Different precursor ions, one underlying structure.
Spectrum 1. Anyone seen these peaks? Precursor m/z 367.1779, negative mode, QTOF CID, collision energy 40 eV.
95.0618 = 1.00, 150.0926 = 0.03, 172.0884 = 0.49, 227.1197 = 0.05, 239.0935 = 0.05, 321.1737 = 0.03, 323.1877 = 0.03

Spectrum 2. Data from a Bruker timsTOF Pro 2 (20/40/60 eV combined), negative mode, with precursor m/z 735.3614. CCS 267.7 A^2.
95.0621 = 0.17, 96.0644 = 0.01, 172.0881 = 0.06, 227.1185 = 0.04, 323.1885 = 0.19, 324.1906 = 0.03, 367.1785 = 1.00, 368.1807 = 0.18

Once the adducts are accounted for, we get 368.1852 from 367.1779 as [M-H]-; 368.1843 from 735.3614 as [2M-H]-.
What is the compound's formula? C20H24N4O3. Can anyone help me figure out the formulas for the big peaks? from the [2M-H]- precursor, 367.1785 C20H23N4O3-, 323.1885 C19H23N4O-, 227.1185 C14H15N2O-, 172.0881 C10H10N3-, 95.0621 C5H7N2-. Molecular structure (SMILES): Cc1cc(C)n(-c2ccc(C(=O)N3C(C(=O)O)CC4CCCCC43)cn2)n1.
